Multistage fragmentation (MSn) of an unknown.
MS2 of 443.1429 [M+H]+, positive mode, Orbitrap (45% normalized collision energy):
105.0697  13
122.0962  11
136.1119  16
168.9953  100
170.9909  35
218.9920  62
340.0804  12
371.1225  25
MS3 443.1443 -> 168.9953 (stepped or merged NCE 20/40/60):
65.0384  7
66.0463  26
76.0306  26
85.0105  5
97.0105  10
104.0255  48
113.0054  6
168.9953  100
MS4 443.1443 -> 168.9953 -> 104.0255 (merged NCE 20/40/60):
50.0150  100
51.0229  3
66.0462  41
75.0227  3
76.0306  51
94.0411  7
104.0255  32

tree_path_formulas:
C20H25F2N2O5S+ -(C13H20F2N2O2)-> C7H5O3S+ -(HO2S)-> C7H4O+
1. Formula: C20H24F2N2O5S
2. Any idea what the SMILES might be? CC1OC2(CC3CCC(C2)N3C(=O)c2ccccc2S(=O)(=O)C(F)F)CN(C)C1=O
